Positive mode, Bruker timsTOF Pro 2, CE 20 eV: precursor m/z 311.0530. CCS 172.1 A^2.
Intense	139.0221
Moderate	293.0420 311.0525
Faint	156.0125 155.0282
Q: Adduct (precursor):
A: [M+H]+
Q: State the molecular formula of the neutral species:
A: C13H14N2O3S2
Q: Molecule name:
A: 2-{[(4,5-dimethylthiophen-2-yl)formamido]methyl}-5-methyl-1,3-thiazole-4-carboxylic acid
Q: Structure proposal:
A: Cc1sc(CNC(=O)c2cc(C)c(C)s2)nc1C(=O)O
